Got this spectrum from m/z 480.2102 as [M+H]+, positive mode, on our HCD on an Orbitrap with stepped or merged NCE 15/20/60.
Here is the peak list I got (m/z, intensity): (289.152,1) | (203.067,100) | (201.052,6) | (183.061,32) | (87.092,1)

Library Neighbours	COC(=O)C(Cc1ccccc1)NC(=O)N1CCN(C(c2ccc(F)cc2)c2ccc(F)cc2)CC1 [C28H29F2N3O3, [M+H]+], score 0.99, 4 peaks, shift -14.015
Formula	C27H27F2N3O3
Fragments	203.067 C13H9F2+; 201.052 C13H7F2+; 183.061 C13H8F+
Smiles	c1cccc(CC(NC(=O)N2CCN(C(c3ccc(F)cc3)c3ccc(F)cc3)CC2)C(=O)O)c1
